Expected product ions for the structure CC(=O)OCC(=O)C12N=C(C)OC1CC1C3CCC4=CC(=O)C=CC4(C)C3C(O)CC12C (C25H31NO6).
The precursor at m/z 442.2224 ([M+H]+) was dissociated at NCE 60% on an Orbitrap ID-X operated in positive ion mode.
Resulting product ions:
above 30% of base peak: 96.044	121.064	124.039	142.049	147.080. 5-30%: 43.018	68.049	91.054	100.039	105.069	135.080	138.054	159.080	171.080	173.096	312.195.
